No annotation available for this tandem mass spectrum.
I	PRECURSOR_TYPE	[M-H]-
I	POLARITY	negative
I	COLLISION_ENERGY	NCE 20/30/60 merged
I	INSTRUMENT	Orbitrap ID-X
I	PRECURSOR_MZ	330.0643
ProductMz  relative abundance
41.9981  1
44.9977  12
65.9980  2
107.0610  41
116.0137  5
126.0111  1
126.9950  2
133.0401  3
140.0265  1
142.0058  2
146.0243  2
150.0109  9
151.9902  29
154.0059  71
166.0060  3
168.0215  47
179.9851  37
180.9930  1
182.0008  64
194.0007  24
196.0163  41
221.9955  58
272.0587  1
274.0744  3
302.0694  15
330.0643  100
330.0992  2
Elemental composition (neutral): C16H14ClN3O3. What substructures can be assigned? amide, lactam, benzene ring, pyridine, aryl chloride. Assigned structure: Cc1ccncc1NC(=O)CN1C(=O)COc2ccc(Cl)cc21.
